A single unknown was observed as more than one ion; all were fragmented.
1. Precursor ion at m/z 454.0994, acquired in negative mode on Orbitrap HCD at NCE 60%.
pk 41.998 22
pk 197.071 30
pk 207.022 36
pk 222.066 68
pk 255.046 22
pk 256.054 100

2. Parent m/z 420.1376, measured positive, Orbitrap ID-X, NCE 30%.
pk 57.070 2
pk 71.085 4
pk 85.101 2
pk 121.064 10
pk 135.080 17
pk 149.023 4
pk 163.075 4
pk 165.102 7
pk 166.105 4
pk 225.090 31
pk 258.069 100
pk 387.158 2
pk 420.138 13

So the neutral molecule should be 419.1300 from 454.0994 as [M+Cl]-; 419.1303 from 420.1376 as [M+H]+.
Predicted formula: C23H21N3O3S
Fragment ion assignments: from the [M+Cl]- precursor, 41.998 CNO-
Which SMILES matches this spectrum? COc1cccc(CCC(=O)Nc2ccc3c(c2)Sc2ncccc2C(=O)N3C)c1
